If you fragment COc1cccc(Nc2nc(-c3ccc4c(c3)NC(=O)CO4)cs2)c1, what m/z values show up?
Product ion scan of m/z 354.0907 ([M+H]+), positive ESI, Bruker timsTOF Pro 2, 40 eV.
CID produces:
strong (>30%): 354.092 [C18H16N3O3S+] 326.097 [C17H16N3O2S+] 206.027 173.048
medium (5-30%): 297.070 [C16H13N2O2S+] 311.074 338.060 [C17H12N3O3S+] 310.065 [C16H12N3O2S+] 149.008 221.039 339.067 [C17H13N3O3S+] 162.056 164.017 178.033 151.030 205.020
